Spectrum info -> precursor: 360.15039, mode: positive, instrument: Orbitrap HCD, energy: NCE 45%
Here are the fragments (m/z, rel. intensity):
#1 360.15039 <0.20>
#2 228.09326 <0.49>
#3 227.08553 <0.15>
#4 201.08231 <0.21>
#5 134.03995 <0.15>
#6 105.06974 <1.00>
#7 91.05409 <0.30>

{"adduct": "[M+H]+", "precursor_ion": "C22H19FN3O+", "diagnostic_ions": "91.05409 = benzyl/tropylium", "formula": "C22H18FN3O", "rdbe": "15", "smiles": "O=C(CCc1ccccc1)Nc1c(-c2ccc(F)cc2)nc2ccccn12"}
